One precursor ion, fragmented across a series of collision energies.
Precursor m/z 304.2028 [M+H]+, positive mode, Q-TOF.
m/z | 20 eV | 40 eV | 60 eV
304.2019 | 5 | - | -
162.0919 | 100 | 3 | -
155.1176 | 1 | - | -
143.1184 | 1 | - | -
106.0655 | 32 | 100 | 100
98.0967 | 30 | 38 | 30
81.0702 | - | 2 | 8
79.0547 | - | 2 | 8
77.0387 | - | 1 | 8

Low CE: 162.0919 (C10H12NO+) most intense. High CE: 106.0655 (C7H8N+) most intense.
- Based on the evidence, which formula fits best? C17H25N3O2
- Structure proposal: CCNC(=O)c1ccc(CNC(=O)C2(N)CCCCC2)cc1
